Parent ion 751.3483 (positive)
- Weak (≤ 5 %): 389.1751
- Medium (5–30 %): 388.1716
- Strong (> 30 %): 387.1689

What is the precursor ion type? [2M+Na]+. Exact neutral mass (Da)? 364.1787. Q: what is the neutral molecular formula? C22H24N2O3. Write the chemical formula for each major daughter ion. 387.1689 C22H24N2NaO3+. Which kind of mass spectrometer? Bruker timsTOF Pro 2. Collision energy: stepped 20/40/60 eV. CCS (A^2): 279.1.
